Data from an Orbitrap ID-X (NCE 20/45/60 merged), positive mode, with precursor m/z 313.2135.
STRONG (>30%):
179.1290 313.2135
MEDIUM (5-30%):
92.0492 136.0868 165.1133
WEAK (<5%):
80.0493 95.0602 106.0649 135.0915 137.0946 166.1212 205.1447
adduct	[M+H]+
candidate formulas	C17H24N6 (-0.1 ppm), C19H27F3 (-0.8 ppm), C14H25FN6O (-3.7 ppm), C16H28N2O4 (+4.2 ppm); 8 CHNOPSFCl formulas within 5 ppm
formula	C17H24N6
precursor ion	C17H25N6+
rdbe	9
name	N,N,4-trimethyl-6-{4-[(pyridin-4-yl)methyl]piperazin-1-yl}pyrimidin-2-amine
smiles	Cc1cc(N2CCN(Cc3ccncc3)CC2)nc(N(C)C)n1
